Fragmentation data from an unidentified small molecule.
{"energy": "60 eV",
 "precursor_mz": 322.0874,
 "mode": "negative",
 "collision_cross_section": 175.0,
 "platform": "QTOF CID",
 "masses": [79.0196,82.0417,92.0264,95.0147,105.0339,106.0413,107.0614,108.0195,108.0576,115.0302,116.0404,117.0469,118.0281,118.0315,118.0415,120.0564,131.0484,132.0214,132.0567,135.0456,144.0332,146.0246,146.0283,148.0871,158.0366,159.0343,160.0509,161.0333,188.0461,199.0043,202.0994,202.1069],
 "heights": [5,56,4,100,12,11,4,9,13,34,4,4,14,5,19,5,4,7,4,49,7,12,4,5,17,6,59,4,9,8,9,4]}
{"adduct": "[M-H]-", "formula": "C14H17N3O4S", "smiles": "CC(C)n1nccc1NS(=O)(=O)c1ccc2c(c1)OCCO2"}
